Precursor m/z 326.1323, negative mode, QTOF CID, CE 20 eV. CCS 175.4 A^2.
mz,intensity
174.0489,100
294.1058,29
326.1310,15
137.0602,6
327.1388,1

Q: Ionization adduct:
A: [M-H]-
Q: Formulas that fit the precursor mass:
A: C15H19F2N3O3 (+0.4 ppm), C11H18FN9S (+1.8 ppm), C13H27ClNO4P (+9.0 ppm); 41 CHNOPSFCl formulas within 10 ppm
Q: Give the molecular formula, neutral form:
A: C15H19F2N3O3
Q: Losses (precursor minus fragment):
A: CH4O (methanol) to 294.1058
Q: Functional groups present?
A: ester; amide; methoxy; pyrazole
Q: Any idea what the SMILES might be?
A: COC(=O)C1C2CCC(C2)C1NC(=O)c1cnn(C)c1C(F)F
Q: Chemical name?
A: methyl 3-[5-(difluoromethyl)-1-methyl-1H-pyrazole-4-amido]bicyclo[2.2.1]heptane-2-carboxylate
